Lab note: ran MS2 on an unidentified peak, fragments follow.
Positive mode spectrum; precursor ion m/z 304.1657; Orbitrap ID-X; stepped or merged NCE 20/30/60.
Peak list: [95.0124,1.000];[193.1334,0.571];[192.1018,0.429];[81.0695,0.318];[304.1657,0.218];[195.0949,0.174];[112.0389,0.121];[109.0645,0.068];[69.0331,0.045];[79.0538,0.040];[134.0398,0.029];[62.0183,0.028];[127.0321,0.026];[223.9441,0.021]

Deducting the [M+H]+ adduct from the precursor gives 304.1657 - 1.0073 = 303.1584 Da.
11 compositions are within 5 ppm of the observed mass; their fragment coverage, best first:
C16H21N3O3 +0.4 ppm, 90%
C10H22N7O2P +3.8 ppm, 90%
C13H22FN3O4 -3.3 ppm, 75%
C11H22ClN7O +3.3 ppm, 51%
C9H21N9OS -1.8 ppm, 33%
Tied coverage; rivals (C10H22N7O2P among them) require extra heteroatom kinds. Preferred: C16H21N3O3, +0.4 ppm, RDBE 8.
Main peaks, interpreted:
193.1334 C11H17N2O+, loss of C5H5NO2
192.1018 C11H14NO2+, loss of C5H8N2O
112.0389 C5H6NO2+, loss of C11H16N2O
95.0124 C5H3O2+, loss of C11H19N3O
81.0695 C6H9+, loss of C10H13N3O3
Give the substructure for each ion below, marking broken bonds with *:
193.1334 *C1(c2nc(C(C)C)no2)CCCCC1
192.1018 *C1(NC(=O)c2ccoc2)CCCCC1
112.0389 *NC(=O)c1ccoc1
95.0124 *C(=O)c1ccoc1
Structure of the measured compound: N-{1-[3-(PROPAN-2-YL)-1,2,4-OXADIAZOL-5-YL]CYCLOHEXYL}FURAN-3-CARBOXAMIDE, C16H21N3O3, o1ccc(C(=O)NC2(c3nc(C(C)C)no3)CCCCC2)c1.
